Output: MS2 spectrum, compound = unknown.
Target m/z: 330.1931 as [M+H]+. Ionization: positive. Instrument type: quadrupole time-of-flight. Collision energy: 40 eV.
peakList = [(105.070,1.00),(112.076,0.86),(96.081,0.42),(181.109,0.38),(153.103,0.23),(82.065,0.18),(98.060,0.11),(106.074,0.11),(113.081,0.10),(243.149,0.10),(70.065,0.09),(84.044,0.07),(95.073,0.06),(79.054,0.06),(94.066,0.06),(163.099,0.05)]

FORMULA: C17H23N5O2
SMILES: Cc1cccc(CNC(=O)CN2CCC(O)(Cn3ccnn3)C2)c1
